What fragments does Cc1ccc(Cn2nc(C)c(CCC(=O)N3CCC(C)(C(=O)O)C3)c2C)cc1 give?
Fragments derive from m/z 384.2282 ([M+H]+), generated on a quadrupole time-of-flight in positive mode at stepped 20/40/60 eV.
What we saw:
Peak: 77.040, Intensity: 77 <C6H5+>; Peak: 79.055, Intensity: 79 <C6H7+>; Peak: 103.055, Intensity: 64 <C8H7+>; Peak: 105.070, Intensity: 999 <C8H9+>; Peak: 109.077, Intensity: 24 <C6H9N2+>; Peak: 213.139, Intensity: 21 <C14H17N2+>; Peak: 280.166, Intensity: 36 <C14H22N3O3+>; Peak: 384.229, Intensity: 893 <C22H30N3O3+>
CCS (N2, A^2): 193.5
